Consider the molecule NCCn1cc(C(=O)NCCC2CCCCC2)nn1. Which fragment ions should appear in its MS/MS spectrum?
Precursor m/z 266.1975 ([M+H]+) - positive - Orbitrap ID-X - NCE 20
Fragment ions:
strong (>30%): 44.049 111.055
medium (5-30%): 71.060 83.060 128.143 266.198
weak (<5%): 69.070 195.150 223.156
